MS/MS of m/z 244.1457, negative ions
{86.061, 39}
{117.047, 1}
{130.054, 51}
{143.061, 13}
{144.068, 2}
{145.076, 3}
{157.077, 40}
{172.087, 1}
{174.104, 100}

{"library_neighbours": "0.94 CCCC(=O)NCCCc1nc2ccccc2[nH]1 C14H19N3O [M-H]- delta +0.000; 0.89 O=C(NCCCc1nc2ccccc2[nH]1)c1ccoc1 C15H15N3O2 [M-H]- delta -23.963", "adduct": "[M-H]-", "candidate_formulas": "C14H19N3O (+0.7 ppm), C9H19F4N3 (+6.0 ppm), C12H24NO2P (-6.1 ppm), C13H24ClNO (-6.8 ppm), C7H16FN9 (+7.0 ppm); 6 CHNOPSFCl formulas within 10 ppm", "formula": "C14H19N3O", "precursor_ion": "C14H18N3O-", "smiles": "CC(C)C(=O)NCCCc1nc2ccccc2[nH]1", "name": "N-[3-(1H-1,3-benzodiazol-2-yl)propyl]-2-methylpropanamide", "instrument": "Bruker timsTOF Pro 2", "collision_energy": "40 eV", "ccs": "158.8"}
